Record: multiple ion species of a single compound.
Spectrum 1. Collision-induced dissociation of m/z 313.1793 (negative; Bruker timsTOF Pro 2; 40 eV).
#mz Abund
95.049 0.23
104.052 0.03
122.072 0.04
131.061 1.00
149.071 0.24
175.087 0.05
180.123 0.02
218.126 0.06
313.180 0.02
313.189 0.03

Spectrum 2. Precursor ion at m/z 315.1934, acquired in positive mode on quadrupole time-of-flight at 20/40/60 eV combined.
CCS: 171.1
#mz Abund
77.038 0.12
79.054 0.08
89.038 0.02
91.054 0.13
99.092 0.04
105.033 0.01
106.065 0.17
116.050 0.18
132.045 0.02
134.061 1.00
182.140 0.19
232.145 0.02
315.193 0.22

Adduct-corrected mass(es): 314.1866 from 313.1793 as [M-H]-; 314.1861 from 315.1934 as [M+H]+.
formula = C16H22N6O
fragments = from the [M-H]- precursor, 149.071 C8H9N2O-; 131.061 C8H7N2-; 122.072 C6H8N3-; 104.052 C7H6N-
smiles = N1(C(=O)c2ccccc2NC)CCN(Cc2n[nH]c(C)n2)CC1
name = N-methyl-2-{4-[(5-methyl-1H-1,2,4-triazol-3-yl)methyl]piperazine-1-carbonyl}aniline
